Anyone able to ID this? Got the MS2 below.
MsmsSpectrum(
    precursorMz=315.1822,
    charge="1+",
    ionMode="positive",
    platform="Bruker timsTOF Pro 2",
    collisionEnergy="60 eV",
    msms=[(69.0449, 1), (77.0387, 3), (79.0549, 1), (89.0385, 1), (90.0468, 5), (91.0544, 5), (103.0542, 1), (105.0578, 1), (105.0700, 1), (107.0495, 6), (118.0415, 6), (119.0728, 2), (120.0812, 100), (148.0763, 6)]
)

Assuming [M+H]+, subtracting the adduct gives 315.1822 - 1.0073 = 314.1749 Da for the neutral.
Mass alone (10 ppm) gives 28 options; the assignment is C17H22N4O2, error +2.1 ppm, RDBE 9.
Peak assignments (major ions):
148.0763 C9H10NO+, loss of C8H13N3O
120.0812 C8H10N+, loss of C9H13N3O2
107.0495 C7H7O+, loss of C10H16N4O
91.0544 C7H7+, loss of C10H16N4O2; benzyl/tropylium
90.0468 C7H6+, loss of C10H17N4O2
Annotation: CNC(=O)c1ccc(CN2CC(OC)CC2c2ncc[nH]2)cc1, C17H22N4O2
